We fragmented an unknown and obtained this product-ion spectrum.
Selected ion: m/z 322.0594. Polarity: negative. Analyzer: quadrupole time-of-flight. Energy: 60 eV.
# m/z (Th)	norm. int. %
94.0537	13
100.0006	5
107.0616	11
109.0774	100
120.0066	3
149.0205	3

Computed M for [M-H]-: 322.0594 + 1.0073 = 323.0667
Mass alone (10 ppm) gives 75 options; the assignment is C10H12F3N5O2S, error +0.9 ppm, RDBE 6.
Diagnostic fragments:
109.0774 C6H9N2-, loss of C4H2F3N3O2S
107.0616 C6H7N2-, loss of C4H4F3N3O2S
100.0006 C4F2N-, loss of C6H11FN4O2S
The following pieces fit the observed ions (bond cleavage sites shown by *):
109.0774 *c1c(C)nn(C)c1C
107.0616 *c1c(C)nn(C)c1C
Answer: C10H12F3N5O2S, Cc1nn(C)c(C)c1S(=O)(=O)Nc1cc(C(F)(F)F)n[nH]1
